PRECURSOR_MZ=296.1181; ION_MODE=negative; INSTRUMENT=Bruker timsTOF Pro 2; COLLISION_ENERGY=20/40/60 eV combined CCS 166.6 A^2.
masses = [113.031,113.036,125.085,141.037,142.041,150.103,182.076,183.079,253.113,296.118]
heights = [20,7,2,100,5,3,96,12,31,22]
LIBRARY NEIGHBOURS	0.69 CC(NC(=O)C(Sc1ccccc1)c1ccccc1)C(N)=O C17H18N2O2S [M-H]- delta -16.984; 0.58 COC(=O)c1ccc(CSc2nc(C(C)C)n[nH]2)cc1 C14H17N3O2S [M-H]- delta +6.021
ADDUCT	[M-H]-
CANDIDATE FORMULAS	C12H19N5O2S (-1.9 ppm), C12H25ClNO3P (-2.3 ppm), C12H16F5N3 (-3.6 ppm), C20H15N3 (-4.1 ppm); 27 CHNOPSFCl formulas within 10 ppm
FORMULA	C12H19N5O2S
SMILES	CC(Sc1nnc(C(C)C)n1C1CC1)C(=O)NC(N)=O
